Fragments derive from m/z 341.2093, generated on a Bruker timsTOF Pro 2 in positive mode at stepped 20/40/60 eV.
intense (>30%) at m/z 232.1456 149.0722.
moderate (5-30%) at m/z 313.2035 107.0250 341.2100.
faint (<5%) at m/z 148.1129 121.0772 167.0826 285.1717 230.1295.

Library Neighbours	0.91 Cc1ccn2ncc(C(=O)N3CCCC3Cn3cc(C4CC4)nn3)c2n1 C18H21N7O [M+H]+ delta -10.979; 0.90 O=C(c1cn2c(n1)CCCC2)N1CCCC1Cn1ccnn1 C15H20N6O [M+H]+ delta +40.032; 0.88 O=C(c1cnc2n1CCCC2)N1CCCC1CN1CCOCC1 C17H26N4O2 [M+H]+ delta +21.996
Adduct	[M+H]+
Candidate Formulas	C16H29N4O2P (-2.3 ppm), C18H24N6O (+2.5 ppm), C12H26F2N6O3 (-4.2 ppm), C14H30ClFN4O2 (-6.2 ppm), C11H29N6O4P (+9.5 ppm); 33 CHNOPSFCl formulas within 10 ppm
Formula	C18H24N6O
Smiles	C1CCc2nc(C(=O)N3CCCC3Cn3cc(C4CC4)nn3)cn2C1
